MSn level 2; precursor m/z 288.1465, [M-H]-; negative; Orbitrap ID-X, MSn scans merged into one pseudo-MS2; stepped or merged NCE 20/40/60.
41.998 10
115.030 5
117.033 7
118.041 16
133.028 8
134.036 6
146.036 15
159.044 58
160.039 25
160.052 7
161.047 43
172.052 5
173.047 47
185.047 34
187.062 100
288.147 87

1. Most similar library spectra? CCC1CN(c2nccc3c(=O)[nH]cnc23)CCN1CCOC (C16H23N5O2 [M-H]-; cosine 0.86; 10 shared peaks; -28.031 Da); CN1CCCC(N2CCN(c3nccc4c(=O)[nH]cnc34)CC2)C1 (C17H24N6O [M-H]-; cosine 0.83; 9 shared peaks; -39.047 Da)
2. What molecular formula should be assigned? C14H19N5O2
3. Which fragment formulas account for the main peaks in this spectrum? 187.062 C9H7N4O-; 185.047 C9H5N4O-; 173.047 C8H5N4O-; 161.047 C7H5N4O-; 160.039 C7H4N4O-; 159.044 C8H5N3O-; 146.036 C7H4N3O-; 118.041 C6H4N3-
4. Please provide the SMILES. COCCN1CCN(c2nccc3c(=O)[nH]cnc23)CC1
